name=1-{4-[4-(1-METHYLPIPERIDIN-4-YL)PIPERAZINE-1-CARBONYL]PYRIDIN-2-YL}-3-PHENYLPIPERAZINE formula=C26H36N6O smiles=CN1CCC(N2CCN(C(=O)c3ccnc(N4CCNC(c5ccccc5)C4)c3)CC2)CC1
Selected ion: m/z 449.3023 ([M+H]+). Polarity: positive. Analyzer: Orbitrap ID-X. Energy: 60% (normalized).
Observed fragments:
55.0539: 17 C4H7+
69.0695: 2 C5H9+
70.0647: 25 C4H8N+
96.0805: 3 C6H10N+
98.0959: 100 C6H12N+
100.1116: 3 C6H14N+
161.0958: 3
225.1959: 4
330.2286: 3 C18H28N5O+
